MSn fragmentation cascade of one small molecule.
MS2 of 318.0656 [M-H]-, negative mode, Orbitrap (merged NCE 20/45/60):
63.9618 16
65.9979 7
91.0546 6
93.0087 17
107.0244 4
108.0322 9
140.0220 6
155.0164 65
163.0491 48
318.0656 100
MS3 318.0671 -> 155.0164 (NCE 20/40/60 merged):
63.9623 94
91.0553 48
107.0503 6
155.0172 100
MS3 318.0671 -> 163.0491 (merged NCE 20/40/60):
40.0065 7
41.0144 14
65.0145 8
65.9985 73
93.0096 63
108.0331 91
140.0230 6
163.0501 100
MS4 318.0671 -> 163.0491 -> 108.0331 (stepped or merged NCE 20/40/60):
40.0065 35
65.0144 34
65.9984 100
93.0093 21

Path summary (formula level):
C13H12N5O3S- -(C6H5N5O)-> C7H7O2S-
C13H12N5O3S- -(C7H7O2S)-> C6H5N5O- -(CHN3)-> C5H4N2O-
Formula	C13H13N5O3S
Smiles	Cc1ccc(S(=O)(=O)Nc2nc3nc(C)cc(=O)n3[nH]2)cc1
